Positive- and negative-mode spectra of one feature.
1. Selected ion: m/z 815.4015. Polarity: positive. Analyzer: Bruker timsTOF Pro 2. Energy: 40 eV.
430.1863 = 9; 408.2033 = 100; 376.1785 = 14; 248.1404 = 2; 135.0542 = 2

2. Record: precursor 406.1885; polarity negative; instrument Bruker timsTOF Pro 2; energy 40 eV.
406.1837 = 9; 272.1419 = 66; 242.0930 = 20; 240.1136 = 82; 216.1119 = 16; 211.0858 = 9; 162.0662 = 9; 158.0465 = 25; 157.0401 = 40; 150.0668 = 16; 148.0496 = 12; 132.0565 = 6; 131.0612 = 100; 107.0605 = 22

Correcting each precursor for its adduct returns 407.1971 from 815.4015 as [2M+H]+; 407.1958 from 406.1885 as [M-H]-.
{"formula": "C22H25N5O3", "fragments": "from the [2M+H]+ precursor, 408.2033 C22H26N5O3+, 376.1785 C21H22N5O2+", "smiles": "COC1(c2nc(Cc3ccccc3)no2)CCN(C(=O)c2n[nH]c3c2CCC3)CC1"}
